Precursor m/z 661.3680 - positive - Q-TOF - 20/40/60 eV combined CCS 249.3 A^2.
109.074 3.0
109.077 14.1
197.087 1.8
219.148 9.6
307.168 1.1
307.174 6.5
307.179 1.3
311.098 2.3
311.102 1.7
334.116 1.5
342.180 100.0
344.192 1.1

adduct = [2M+Na]+
formula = C17H25N3O3
precursor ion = C34H50N6NaO6+
fragments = 342.180 C17H25N3NaO3+; 219.148 C11H20N2NaO+; 109.077 C6H9N2+
smiles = O=C(CC1CCN(C(=O)NCc2ccoc2)CC1)N1CCCC1
name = N-[(furan-3-yl)methyl]-4-[2-oxo-2-(pyrrolidin-1-yl)ethyl]piperidine-1-carboxamide
